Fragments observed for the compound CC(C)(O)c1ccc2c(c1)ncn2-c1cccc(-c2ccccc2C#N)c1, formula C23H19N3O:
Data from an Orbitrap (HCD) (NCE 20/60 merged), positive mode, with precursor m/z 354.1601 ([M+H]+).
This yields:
# Mass | RA | ion
59.0489 | 19 | C3H7O+
92.0491 | 7 | 
296.1189 | 43 | C20H14N3+
308.1190 | 4 | C21H14N3+
336.1498 | 12 | C23H18N3+
338.1293 | 85 | C22H16N3O+
339.1373 | 3 | C22H17N3O+
354.1604 | 100 | C23H20N3O+
